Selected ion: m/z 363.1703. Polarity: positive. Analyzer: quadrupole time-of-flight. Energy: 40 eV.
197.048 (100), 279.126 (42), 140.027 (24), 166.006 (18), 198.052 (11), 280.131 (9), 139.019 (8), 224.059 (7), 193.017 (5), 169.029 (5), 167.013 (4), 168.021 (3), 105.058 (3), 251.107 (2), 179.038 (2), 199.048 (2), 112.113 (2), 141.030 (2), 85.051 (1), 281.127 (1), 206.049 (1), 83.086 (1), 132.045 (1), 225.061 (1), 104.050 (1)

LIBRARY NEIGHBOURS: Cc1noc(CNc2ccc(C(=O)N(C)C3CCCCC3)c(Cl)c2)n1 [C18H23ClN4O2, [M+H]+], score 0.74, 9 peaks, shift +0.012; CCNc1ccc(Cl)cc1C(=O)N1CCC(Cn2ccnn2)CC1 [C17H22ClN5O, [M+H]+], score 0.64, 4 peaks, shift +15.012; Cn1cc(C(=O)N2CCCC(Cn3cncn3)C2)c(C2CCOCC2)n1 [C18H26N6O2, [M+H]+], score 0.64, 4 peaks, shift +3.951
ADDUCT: [M+H]+
CANDIDATE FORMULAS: C17H23ClN6O (+2.3 ppm), C12H29ClFN4O3P (-5.4 ppm), C13H29F2N2O3PS (+7.1 ppm), C12H25F3N4O3S (+8.5 ppm), C23H20F2N2 (+9.9 ppm); 75 CHNOPSFCl formulas within 10 ppm
FORMULA: C17H23ClN6O
RDBE: 9
SMILES: CN(C(=O)c1ccc(NCc2nnnn2C)cc1Cl)C1CCCCC1
